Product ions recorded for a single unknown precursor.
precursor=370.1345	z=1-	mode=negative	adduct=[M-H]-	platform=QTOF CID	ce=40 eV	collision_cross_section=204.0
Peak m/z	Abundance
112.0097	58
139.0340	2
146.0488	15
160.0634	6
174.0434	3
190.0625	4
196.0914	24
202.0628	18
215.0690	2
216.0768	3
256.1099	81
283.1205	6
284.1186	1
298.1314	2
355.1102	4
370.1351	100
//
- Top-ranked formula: C18H21N5O2S
- Which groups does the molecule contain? amide, aniline nitrogen, benzene ring, piperidine, imidazole, thiazole
- Structure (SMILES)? Cc1csc(NC2CCN(C(=O)c3ccc4[nH]c(=O)n(C)c4c3)CC2)n1
